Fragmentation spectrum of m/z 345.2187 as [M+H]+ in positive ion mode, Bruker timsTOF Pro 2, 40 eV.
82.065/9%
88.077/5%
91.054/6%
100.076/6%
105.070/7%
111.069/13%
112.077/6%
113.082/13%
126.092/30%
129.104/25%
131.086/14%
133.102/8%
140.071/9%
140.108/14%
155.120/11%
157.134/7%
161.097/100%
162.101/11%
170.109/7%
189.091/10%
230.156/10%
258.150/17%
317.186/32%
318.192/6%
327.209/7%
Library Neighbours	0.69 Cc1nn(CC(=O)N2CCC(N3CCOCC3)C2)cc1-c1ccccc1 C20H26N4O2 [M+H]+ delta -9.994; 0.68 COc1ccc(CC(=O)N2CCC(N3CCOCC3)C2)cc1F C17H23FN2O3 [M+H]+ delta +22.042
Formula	C20H28N2O3
Fragments	317.186 C18H25N2O3+, 258.150 C16H20NO2+, 161.097 C11H13O+, 129.104 C6H13N2O+, 126.092 C7H12NO+
Smiles	O=C(COc1ccc2c(c1)CCCC2)N1CCC(N2CCOCC2)C1
